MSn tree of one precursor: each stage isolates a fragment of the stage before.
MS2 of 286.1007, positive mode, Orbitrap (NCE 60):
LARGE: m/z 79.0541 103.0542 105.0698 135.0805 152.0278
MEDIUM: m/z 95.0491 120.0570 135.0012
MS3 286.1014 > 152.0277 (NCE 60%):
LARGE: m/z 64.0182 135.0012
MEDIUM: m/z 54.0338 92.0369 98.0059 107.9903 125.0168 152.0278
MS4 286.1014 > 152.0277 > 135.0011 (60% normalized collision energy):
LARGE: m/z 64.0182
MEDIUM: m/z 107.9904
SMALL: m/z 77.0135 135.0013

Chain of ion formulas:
C15H16N3OS+ -(C9H10O)-> C6H6N3S+ -(H3N)-> C6H3N2S+
Adduct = [M+H]+
Formula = C15H15N3OS
Smiles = COc1ccc(C(C)Nc2ncnc3sccc23)cc1
